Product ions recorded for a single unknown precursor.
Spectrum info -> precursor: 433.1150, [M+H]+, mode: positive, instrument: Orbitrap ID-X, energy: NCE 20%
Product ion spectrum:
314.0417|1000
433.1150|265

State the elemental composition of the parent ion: C23H21N4OS2+. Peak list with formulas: 314.0417 C15H12N3OS2+. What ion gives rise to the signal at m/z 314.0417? C15H12N3OS2+. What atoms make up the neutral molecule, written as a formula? C23H20N4OS2. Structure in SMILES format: O=C(CSc1nnc(Cc2cccs2)n1-c1ccccc1)N1CCc2ccccc21.
